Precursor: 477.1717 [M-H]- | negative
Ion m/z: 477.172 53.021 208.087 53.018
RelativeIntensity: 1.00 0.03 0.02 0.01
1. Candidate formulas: C20H37ClF2O4S2 (0.0 ppm), C24H26N6O3S (+0.6 ppm), C24H24ClFN8 (-1.4 ppm), C19H21F3N10O2 (-2.4 ppm), C15H33Cl2FN8O2S (-3.9 ppm); 151 CHNOPSFCl formulas within 5 ppm
2. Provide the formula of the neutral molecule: C24H26N6O3S
3. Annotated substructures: amide; sulfonamide; benzene ring; piperidine; imidazole
4. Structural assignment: c1cccc2[nH]c(-c3ccc(NC(=O)C4CCCN(S(=O)(=O)c5cn(CC)cn5)C4)cc3)nc12
5. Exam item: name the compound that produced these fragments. N-[4-(1H-1,3-BENZODIAZOL-2-YL)PHENYL]-1-[(1-ETHYL-1H-IMIDAZOL-4-YL)SULFONYL]PIPERIDINE-3-CARBOXAMIDE
6. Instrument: Orbitrap ID-X
7. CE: NCE 20%
